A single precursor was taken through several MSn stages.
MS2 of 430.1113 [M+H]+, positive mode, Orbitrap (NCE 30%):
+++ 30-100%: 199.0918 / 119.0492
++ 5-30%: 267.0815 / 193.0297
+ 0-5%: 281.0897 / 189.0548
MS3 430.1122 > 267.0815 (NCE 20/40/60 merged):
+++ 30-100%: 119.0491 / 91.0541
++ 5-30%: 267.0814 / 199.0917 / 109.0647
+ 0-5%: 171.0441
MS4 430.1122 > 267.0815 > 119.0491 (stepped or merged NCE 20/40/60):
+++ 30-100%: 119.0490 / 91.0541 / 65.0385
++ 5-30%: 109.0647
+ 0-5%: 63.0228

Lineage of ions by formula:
C22H21FNO5S+ -(C5H9NO3S)-> C17H12FO2+ -(C9H5FO)-> C8H7O+
Question: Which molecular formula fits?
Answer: C22H20FNO5S
Question: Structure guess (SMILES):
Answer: Cc1ccc(C(O)=C2C(=O)C(=O)N(C3CCS(=O)(=O)C3)C2c2ccccc2F)cc1
